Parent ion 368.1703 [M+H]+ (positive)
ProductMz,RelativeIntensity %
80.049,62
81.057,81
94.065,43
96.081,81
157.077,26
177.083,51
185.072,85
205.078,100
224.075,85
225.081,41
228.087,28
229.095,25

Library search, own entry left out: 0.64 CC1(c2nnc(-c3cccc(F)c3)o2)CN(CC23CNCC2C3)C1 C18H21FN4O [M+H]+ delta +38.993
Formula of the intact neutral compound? C17H20F3N5O
Putative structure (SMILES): C(c1cn(C(C)C)nn1)N1CCNC(=O)C1c1ccccc1C(F)(F)F
Instrument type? Bruker timsTOF Pro 2
CE: 40 eV
CCS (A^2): 181.5
